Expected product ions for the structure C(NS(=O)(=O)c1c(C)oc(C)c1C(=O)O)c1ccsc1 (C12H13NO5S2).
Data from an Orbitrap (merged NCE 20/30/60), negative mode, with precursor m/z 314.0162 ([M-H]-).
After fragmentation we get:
- 61.9701 <3%> NOS-
- 63.9620 <25%> O2S-
- 64.9698 <38%> HO2S-
- 79.9807 <4%> H2NO2S-
- 82.9957 <54%> C4H3S-
- 95.0498 <2%> C6H7O-
- 112.0222 <22%> C5H6NS-
- 157.9734 <4%> C5H4NOS2-
- 173.9682 <29%> C5H4NO2S2-
- 174.0225 <2%> C6H8NO3S-
- 175.9838 <85%> C5H6NO2S2-
- 270.0256 <100%> C11H12NO3S2-
- 314.0157 <10%> C12H12NO5S2-
